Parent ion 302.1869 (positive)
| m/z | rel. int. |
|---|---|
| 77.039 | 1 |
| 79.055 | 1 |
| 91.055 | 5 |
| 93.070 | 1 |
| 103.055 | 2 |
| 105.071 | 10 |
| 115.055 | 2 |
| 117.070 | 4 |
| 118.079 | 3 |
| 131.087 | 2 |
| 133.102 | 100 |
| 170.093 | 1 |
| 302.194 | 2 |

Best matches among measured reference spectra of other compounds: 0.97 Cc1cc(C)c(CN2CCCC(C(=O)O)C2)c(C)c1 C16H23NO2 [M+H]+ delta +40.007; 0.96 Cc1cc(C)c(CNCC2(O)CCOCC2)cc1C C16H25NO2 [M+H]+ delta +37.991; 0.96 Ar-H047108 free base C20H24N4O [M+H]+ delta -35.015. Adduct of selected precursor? [M+H]+. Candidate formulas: C9H25ClFN7O (+1.0 ppm), C12H26F3N3S (-1.1 ppm), C17H23N3O2 (+2.0 ppm), C14H27N3O2S (-9.2 ppm); 14 CHNOPSFCl formulas within 10 ppm. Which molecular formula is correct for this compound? C17H23N3O2. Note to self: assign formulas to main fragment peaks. 133.102 C10H13+, 105.071 C8H9+, 91.055 C7H7+. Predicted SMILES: C1C2CNC(=O)C(=O)N2CCN1Cc1cc(C)c(C)cc1C. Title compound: 8-[(2,4,5-trimethylphenyl)methyl]-octahydro-1H-[1,4]diazino[1,2-a]pyrazine-3,4-dione. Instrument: Bruker timsTOF Pro 2. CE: stepped 20/40/60 eV. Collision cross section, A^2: 179.2.
